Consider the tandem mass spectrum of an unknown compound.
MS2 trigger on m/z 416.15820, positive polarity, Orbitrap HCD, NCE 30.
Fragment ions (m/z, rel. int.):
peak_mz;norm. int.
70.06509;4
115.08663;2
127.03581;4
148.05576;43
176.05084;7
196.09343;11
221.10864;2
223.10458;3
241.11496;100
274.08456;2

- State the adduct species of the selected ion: [M+H]+
- What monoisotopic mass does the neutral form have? 415.1508
- Which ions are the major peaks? 241.11496 C12H15F2N2O+; 196.09343 C11H12F2N+; 176.05084 C10H7FNO+; 148.05576 C9H7FN+; 127.03581 C7H5F2+; 70.06509 C4H8N+
- Fragment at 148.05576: C9H7FN+
- What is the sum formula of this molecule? C22H20F3N3O2
- DBE: 13
- Resolved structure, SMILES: O=C(Cc1c[nH]c2ccc(F)cc12)NC1CCCN(Cc2ccc(F)cc2F)C1=O
